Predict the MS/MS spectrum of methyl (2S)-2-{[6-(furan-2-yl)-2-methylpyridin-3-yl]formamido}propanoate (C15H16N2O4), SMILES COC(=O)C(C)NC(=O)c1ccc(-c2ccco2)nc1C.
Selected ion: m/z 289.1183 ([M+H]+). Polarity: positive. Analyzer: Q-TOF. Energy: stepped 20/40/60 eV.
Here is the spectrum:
**medium (5 to 30%)** 103.055, 130.066, 229.098
**large (over 30%)** 158.061, 186.055, 289.120
